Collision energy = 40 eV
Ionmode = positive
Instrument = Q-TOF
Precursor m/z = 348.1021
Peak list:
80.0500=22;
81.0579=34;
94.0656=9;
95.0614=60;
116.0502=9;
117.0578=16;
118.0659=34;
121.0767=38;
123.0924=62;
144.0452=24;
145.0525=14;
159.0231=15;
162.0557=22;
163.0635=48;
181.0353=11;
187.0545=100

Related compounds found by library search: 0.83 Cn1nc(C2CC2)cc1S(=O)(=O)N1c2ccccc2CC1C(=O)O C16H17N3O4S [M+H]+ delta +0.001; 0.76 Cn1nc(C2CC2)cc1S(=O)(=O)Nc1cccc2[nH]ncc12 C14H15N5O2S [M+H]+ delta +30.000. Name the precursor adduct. [M+H]+. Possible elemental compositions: C16H17N3O4S (+2.4 ppm), C11H18ClN7O2S (+4.9 ppm), C18H18ClNO4 (+6.9 ppm), C14H16F3N3O2S (+9.5 ppm); 87 CHNOPSFCl formulas within 10 ppm. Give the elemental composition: C16H17N3O4S. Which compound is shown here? 1-[(3-cyclopropyl-1-methyl-1H-pyrazol-5-yl)sulfonyl]-2,3-dihydro-1H-indole-6-carboxylic acid. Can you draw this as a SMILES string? Cn1nc(C2CC2)cc1S(=O)(=O)N1CCc2ccc(C(=O)O)cc21.
